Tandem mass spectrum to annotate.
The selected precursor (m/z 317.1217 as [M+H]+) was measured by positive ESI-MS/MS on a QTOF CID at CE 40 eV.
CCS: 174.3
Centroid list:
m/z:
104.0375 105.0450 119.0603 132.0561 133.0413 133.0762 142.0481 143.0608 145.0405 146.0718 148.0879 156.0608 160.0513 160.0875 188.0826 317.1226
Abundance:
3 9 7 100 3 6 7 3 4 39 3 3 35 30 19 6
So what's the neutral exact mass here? 316.1136. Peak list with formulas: 160.0513 C8H6N3O+, 146.0718 C8H8N3+, 132.0561 C7H6N3+. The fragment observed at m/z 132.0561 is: C7H6N3+. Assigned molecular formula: C16H14F2N4O. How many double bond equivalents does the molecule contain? 11. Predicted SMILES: CCN(CC(=O)Nc1c(F)cccc1F)c1ccc(C#N)nc1.
